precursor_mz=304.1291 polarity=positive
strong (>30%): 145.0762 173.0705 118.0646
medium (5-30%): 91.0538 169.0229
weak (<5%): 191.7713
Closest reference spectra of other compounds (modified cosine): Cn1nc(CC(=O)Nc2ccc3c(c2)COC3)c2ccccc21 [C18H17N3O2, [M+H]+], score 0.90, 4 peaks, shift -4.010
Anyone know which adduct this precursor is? [M+H]+
Give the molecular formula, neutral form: C15H17N3O4
Composition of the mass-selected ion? C15H18N3O4+
Top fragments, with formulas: 173.0705 C10H9N2O+, 145.0762 C9H9N2+
How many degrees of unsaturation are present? 9
In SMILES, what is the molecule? c1cccc2c(CC(=O)NC3CCOC3C(=O)O)nn(C)c12
Can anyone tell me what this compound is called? rac-(2R,3S)-3-[2-(1-methyl-1H-indazol-3-yl)acetamido]oxolane-2-carboxylic acid
Which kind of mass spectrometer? Bruker timsTOF Pro 2
CE: 40 eV
Collision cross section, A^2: 165.9
